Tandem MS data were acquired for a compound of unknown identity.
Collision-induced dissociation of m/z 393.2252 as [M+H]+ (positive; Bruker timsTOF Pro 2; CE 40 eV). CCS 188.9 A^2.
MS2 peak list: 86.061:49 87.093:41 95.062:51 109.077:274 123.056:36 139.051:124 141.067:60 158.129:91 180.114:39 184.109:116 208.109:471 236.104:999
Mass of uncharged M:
392.2172
Report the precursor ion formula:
C18H29N6O4+
Give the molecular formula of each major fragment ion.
236.104 C11H14N3O3+, 208.109 C10H14N3O2+, 109.077 C6H9N2+
Any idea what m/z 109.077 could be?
C6H9N2+
Determine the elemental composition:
C18H28N6O4
What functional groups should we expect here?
amide, lactam, secondary amine, piperazine, morpholine, pyrazole
SMILES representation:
CCN1C(=O)COC(C(=O)N(C)CC(=O)N2CCNCC2)C1c1cnn(C)c1
